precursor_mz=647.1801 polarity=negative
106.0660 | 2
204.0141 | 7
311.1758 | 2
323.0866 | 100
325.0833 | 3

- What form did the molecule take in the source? [2M-H]-
- Composition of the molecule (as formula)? C15H17FN2O3S
- Note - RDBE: 8
- Report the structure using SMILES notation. COc1cc(S(=O)(=O)NCCc2ccc(C)nc2)ccc1F
- Instrument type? Bruker timsTOF Pro 2
- Energy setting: 20/40/60 eV combined
- Collision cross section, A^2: 239.6
